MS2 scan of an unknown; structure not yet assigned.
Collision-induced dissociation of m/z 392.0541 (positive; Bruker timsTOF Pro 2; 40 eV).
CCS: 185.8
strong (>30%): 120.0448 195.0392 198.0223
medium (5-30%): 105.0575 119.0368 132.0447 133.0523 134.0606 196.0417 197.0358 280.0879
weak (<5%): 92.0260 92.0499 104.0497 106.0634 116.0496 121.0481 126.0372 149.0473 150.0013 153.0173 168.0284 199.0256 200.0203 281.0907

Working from [M+H]+: M = 392.0541 - 1.0073 = 391.0468 Da.
Mass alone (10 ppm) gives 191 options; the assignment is C17H14FN3O3S2, error +1.9 ppm, RDBE 12.
Peak-by-peak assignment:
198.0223 C8H8NO3S+, loss of C9H7FN2S
195.0392 C9H8FN2S+, loss of C8H7NO3S
120.0448 C7H6NO+, loss of C10H9FN2O2S2
119.0368 C7H5NO+, loss of C10H10FN2O2S2
104.0497 C7H6N+, loss of C10H9FN2O3S2
Portions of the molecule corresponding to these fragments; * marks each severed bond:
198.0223 *C(=O)c1ccccc1NS(C)(=O)=O
195.0392 *Nc1nc(-c2cccc(F)c2)cs1
Everything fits CS(=O)(=O)Nc1ccccc1C(=O)Nc1nc(-c2cccc(F)c2)cs1, a C17H14FN3O3S2 molecule.
